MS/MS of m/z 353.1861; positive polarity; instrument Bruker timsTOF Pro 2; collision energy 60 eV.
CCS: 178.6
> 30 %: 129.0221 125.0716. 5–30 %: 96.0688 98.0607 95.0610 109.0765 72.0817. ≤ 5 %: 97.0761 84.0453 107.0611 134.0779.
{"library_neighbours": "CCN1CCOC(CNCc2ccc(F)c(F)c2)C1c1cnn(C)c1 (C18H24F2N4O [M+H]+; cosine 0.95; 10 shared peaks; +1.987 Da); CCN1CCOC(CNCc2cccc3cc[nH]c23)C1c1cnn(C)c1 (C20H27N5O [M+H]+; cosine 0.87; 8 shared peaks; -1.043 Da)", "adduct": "[M+H]+", "neutral_mass": "352.1778", "formula": "C16H25ClN6O", "precursor_ion": "C16H26ClN6O+", "fragments": "129.0221 C5H6ClN2+, 125.0716 C6H9N2O+, 98.0607 C5H8NO+, 96.0688 C5H8N2+, 95.0610 C5H7N2+", "groups": "secondary amine, tertiary amine, morpholine, pyrazole, aryl chloride", "smiles": "CCN1CCOC(CNCc2c(Cl)cnn2C)C1c1cnn(C)c1"}
